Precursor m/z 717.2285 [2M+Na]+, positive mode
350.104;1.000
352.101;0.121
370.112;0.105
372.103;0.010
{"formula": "C18H19ClFN3O", "precursor_ion": "C36H38Cl2F2N6NaO2+", "instrument": "Bruker timsTOF Pro 2", "collision_energy": "60 eV", "ccs": "250.9"}
